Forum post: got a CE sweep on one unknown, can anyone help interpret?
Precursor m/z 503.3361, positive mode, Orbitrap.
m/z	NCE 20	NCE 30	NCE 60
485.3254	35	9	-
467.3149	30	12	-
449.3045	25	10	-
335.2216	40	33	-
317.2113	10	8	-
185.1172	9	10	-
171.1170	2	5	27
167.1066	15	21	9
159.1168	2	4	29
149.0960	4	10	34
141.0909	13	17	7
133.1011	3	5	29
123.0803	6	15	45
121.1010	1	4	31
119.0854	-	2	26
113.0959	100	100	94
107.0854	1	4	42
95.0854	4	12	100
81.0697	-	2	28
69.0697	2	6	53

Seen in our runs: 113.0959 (C7H13O+) tops the low-energy scan, 95.0854 (C7H11+) tops the high-energy scan.
Which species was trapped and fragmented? [M+H-H2O]+. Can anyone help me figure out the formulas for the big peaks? 485.3254 C30H45O5+, 467.3149 C30H43O4+, 449.3045 C30H41O3+, 335.2216 C20H31O4+, 317.2113 C20H29O3+, 171.1170 C13H15+, 167.1066 C10H15O2+, 159.1168 C12H15+. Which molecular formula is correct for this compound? C30H48O7. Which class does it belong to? Lipids and lipid-like molecules / Steroids and steroid derivatives. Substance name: Cucurbitacin IIb. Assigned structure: CC(C)(O)CCC(=O)C(C)(O)C1C(O)CC2(C)C3CC=C4C(CC(O)C(O)C4(C)C)C3(C)C(=O)CC12C.
